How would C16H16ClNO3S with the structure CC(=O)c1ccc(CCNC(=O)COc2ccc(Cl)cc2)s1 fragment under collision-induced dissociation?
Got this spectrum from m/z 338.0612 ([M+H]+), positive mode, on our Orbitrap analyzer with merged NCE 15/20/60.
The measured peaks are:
strong [over 30%]: m/z 153.037 / 43.018
medium [5 to 30%]: m/z 296.051 / 186.032 / 111.026
weak [up to 5%]: m/z 338.061 / 141.010
